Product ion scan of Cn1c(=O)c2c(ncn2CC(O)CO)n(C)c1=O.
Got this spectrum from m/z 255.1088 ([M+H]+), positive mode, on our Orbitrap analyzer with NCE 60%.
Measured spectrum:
'42.034': 13, '45.033': 2 C2H5O+, '57.033': 6 C3H5O+, '69.044': 21, '96.055': 27, '124.050': 100, '142.061': 9, '181.072': 23 C7H9N4O2+
